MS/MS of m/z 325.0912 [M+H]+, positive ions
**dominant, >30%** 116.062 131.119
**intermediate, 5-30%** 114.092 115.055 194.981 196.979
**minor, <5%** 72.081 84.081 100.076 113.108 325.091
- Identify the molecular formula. C15H21BrN2O
- SMILES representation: CNC(=O)C(C)(C)CNC1CCc2c(Br)cccc21
- Which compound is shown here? 3-[(4-bromo-2,3-dihydro-1H-inden-1-yl)amino]-N,2,2-trimethylpropanamide
- Which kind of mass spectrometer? Bruker timsTOF Pro 2
- Which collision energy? 20/40/60 eV combined
- CCS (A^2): 170.6
